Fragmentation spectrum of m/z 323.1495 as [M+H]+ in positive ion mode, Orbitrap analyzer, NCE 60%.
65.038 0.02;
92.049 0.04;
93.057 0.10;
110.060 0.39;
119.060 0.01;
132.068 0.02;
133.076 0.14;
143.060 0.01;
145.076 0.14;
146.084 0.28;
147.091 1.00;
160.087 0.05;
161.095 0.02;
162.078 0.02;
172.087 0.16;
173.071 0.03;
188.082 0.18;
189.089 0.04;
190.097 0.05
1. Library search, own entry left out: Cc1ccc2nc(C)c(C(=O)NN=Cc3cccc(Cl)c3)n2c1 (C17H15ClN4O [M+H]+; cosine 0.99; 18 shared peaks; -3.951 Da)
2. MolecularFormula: C18H18N4O2
3. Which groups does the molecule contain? amide; methoxy; benzene ring; pyridine; imidazole
4. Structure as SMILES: COc1ccccc1C=NNC(=O)c1c(C)nc2ccc(C)cn12
